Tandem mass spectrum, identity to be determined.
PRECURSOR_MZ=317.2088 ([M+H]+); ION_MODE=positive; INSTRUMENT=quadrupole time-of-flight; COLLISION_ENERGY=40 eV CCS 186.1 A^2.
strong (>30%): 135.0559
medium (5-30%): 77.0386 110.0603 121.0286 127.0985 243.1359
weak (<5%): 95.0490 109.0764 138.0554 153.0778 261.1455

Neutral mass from [M+H]+: 317.2088 - 1.0073 = 316.2015 Da.
Against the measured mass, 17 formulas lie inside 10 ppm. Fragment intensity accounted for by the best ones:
C16H24N6O +1.2 ppm, 100%
C14H29N4O2P -4.1 ppm, 41%
C16H29FN2OS +9.7 ppm, 37%
Note: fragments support C16H24N6O best. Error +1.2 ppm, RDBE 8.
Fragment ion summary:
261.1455 C12H17N6O+, loss of butene (C4H8)
243.1359 C12H15N6+, loss of C4H10O
138.0554 C5H6N4O+, loss of C11H19N2
135.0559 C7H7N2O+, loss of C9H18N4
127.0985 C5H11N4+, loss of C11H14N2O
Identified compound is 1-tert-butyl-5-cyclopropyl-N-[5-(propan-2-yl)-4H-1,2,4-triazol-3-yl]-1H-pyrazole-3-carboxamide; C16H24N6O; CC(C)c1nnc(NC(=O)c2cc(C3CC3)n(C(C)(C)C)n2)[nH]1
Heads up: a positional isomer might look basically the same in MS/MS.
